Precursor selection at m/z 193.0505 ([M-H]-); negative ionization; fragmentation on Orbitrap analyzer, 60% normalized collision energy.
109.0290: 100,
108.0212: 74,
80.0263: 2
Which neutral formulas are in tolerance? C8H12F2OS (+0.4 ppm), C10H10O4 (-0.7 ppm), C5H11ClN4O2 (+3.7 ppm)
Elemental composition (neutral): C10H10O4
Main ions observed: 109.0290 C6H5O2-, 108.0212 C6H4O2-
Functional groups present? carboxylic acid, benzene ring
Canonical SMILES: CC1Oc2ccccc2OC1C(=O)O
